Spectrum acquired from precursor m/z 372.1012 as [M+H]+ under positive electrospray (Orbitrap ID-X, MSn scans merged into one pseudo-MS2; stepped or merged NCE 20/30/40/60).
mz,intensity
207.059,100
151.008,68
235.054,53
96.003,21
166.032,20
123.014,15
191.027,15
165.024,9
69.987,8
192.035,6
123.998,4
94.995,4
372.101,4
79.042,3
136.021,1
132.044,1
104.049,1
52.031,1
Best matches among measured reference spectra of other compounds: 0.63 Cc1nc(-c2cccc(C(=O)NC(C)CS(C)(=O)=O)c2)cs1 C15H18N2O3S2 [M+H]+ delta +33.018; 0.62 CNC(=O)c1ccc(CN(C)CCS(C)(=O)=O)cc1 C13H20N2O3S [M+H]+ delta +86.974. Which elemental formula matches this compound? C18H17N3O4S. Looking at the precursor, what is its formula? C18H18N3O4S+. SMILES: COc1cccc2sc(N(C)CC(=O)Nc3ccc4c(c3)OCO4)nc12.
